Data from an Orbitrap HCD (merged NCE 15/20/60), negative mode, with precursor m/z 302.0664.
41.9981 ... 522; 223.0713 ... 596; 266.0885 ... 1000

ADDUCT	[M+Cl]-
CANDIDATE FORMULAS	C10H19ClFN3S (-0.8 ppm), C10H13N5O4 (+0.9 ppm), C7H14FN5O5 (-3.4 ppm); 8 CHNOPSFCl formulas within 5 ppm
FORMULA	C10H13N5O4
FRAGMENTS	266.0885 C10H12N5O4-, 223.0713 C10H11N2O4-, 41.9981 CNO-
NEUTRAL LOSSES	ClH (hydrogen chloride) to 266.0885
NAME	zidovudine [azt]
SMILES	Cc1cn(C2CC(N=[N+]=[N-])C(CO)O2)c(=O)[nH]c1=O
